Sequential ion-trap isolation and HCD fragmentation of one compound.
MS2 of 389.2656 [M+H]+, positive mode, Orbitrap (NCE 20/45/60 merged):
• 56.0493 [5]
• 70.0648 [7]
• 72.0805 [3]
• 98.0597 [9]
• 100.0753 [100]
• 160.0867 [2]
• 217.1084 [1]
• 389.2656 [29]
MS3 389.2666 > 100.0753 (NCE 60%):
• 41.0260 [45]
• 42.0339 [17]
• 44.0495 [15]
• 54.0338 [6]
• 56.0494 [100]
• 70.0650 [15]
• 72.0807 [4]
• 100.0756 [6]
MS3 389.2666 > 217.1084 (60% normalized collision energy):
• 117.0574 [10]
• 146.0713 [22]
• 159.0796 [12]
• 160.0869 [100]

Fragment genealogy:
C20H33N6O2+ -(C15H23N5O)-> C5H10NO+
C20H33N6O2+ -(C9H20N2O)-> C11H13N4O+
FORMULA: C20H32N6O2
SMILES: CN1CC(c2ccnc(N)n2)C2(C1)CN(C(=O)C(C)(C)CN1CCOCC1)C2
